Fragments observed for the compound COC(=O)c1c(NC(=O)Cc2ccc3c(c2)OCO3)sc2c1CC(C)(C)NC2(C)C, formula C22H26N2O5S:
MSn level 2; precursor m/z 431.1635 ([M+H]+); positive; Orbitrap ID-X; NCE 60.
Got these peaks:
58.0648	100	C3H8N+
135.0437	12	C8H7O2+
180.0475	21	C9H10NOS+
198.0582	43	C9H12NO2S+
212.0739	30	C10H14NO2S+
220.0788	2	C12H14NOS+
238.0897	4	C12H16NO2S+
